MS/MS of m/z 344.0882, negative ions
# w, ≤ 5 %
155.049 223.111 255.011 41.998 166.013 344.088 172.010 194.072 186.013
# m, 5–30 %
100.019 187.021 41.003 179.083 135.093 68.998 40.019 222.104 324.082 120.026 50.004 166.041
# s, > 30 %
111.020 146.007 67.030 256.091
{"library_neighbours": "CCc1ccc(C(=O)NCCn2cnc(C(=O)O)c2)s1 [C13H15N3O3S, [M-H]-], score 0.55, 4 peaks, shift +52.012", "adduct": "[M-H]-", "candidate_formulas": "C10H16FN9S2 (+0.2 ppm), C25H12FN (+0.3 ppm), C8H16F5N3O6 (-1.3 ppm), C11H24ClN3O3S2 (+2.1 ppm), C17H16FN3O2S (+2.2 ppm); 37 CHNOPSFCl formulas within 5 ppm", "formula": "C17H16FN3O2S", "precursor_ion": "C17H15FN3O2S-", "fragments": "324.082 C17H14N3O2S-, 256.091 C14H14N3S-, 179.083 C9H11N2O2-, 146.007 C8H4NS-, 135.093 C8H11N2-, 111.020 C4H3N2O2-, 100.019 C7H2N-, 67.030 C3H3N2-", "diagnostic_ions": "41.998 = cyanate", "smiles": "n1c(O)cc(=O)n(C2CCCC2)c1SCc1cc(C#N)ccc1F", "instrument": "Orbitrap ID-X, MSn scans merged into one pseudo-MS2", "collision_energy": "merged NCE 15/20/40/60"}
